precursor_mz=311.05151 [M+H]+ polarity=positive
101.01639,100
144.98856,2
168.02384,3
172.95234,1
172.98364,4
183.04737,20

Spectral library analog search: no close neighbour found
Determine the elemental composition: C13H14N2O3S2
Major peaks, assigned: 183.04737 C9H11O2S+, 172.98364 C5H5N2OS2+, 168.02384 C8H8O2S+, 101.01639 C3H5N2S+
The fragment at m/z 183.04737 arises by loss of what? C4H4N2OS
Compound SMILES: COc1cccc(SCC(=O)Nc2nccs2)c1OC
Instrument: Orbitrap ID-X
CE: 30% (normalized)
